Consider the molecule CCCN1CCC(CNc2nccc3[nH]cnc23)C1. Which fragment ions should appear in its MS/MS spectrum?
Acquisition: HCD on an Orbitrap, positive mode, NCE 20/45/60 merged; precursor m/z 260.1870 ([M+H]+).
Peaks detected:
55.0541: 11; 56.0493: 4; 67.0540: 2; 69.0697: 2; 70.0649: 3; 72.0806: 7; 82.0649: 3; 84.0806: 11; 98.0962: 4; 112.0755: 2; 112.1118: 2; 120.0555: 6; 124.1119: 10; 126.1275: 37; 135.0664: 3; 147.0664: 22; 189.1134: 4; 201.1134: 10; 260.1868: 100
